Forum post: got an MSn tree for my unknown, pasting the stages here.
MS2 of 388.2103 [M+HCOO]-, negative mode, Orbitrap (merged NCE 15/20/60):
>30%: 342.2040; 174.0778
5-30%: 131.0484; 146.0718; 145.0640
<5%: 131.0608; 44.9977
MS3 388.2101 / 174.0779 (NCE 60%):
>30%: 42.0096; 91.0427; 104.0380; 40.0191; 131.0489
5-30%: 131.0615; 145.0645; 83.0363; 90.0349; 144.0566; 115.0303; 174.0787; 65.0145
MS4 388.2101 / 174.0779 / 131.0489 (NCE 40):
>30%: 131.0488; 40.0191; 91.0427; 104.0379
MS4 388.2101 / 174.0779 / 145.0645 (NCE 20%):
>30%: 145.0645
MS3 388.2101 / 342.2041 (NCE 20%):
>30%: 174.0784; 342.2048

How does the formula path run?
C18H26N7O3-, minus C10H18N2O3 gives C8H8N5-, minus CH3N2 gives C7H5N3-
C18H26N7O3-, minus C10H18N2O3 gives C8H8N5-, minus HN2 gives C8H7N3-
C18H26N7O3-, minus CH2O2 gives C17H24N7O-
Formula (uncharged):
C17H25N7O
Output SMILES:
Cc1nnnn1-c1cccc(NC(=O)NCCN2CCC(C)CC2)c1
